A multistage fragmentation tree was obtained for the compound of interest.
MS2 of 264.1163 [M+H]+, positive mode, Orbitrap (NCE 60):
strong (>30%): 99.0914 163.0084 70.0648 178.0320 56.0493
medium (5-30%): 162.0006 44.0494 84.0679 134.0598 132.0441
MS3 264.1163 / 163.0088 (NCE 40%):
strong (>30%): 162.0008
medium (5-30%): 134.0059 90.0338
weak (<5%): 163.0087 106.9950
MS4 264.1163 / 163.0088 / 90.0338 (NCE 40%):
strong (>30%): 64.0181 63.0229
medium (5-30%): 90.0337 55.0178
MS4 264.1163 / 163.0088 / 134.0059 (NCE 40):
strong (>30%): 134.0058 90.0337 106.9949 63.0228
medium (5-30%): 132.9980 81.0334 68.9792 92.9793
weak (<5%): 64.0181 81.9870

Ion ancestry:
C13H18N3OS+, minus C5H13N2 gives C8H5NOS+, minus CHO gives C7H4NS+
Q: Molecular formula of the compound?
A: C13H17N3OS
Q: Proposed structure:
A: N1CCN(Cc2nc3ccc(OC)cc3s2)CC1
